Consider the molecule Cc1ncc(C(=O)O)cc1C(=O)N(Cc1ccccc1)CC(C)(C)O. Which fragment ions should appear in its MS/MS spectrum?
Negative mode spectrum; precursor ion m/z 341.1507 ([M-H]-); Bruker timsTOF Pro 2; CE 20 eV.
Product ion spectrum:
+ (<5%): [223.089 / 136.040 / 118.066]
++ (5-30%): [237.104 / 92.052 / 297.161 / 146.062 / 148.064 / 224.095]
+++ (>30%): [341.152 / 239.119 / 225.103]
CCS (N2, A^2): 186.0
